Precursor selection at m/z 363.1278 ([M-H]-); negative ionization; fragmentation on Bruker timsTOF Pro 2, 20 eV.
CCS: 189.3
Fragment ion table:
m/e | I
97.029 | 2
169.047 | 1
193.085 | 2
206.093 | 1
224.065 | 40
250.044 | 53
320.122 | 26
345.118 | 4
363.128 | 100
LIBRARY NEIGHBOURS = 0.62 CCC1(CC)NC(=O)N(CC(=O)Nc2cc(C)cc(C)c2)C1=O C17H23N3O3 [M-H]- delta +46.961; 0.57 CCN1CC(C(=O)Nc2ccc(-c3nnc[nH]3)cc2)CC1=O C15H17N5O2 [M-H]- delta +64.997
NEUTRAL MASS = 364.1347
CANDIDATE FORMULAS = C17H18F2N4O3 (+1.0 ppm), C12H19ClF2N8O (+3.4 ppm), C15H24O10 (-5.1 ppm), C12H27ClFN2O5P (+5.7 ppm), C15H17F5N4O (+7.8 ppm); 99 CHNOPSFCl formulas within 10 ppm
FORMULA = C17H18F2N4O3
FRAGMENTS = 320.122 C16H16F2N3O2-; 250.044 C11H6F2N3O2-; 224.065 C10H8F2N3O-
SMILES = CCC1(c2nc(CC(=O)NCc3ccc(F)c(F)c3)no2)CCNC1=O
